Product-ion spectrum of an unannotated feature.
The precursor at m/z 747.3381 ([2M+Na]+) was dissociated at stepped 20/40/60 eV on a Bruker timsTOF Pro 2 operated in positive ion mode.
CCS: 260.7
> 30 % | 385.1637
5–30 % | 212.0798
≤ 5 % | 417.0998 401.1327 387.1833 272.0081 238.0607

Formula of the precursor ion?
C42H44N8NaO4+
Product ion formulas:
385.1637 C21H22N4NaO2+; 238.0607 C13H8N3O2+; 212.0798 C10H11N3NaO+
Annotate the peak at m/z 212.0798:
C10H11N3NaO+
Formula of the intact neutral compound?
C21H22N4O2
How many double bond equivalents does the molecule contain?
13
What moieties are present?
urea; benzene ring; pyrimidine
Annotation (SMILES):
CN(Cc1nc2ccccc2c(=O)[nH]1)C(=O)NCC1(c2ccccc2)CC1
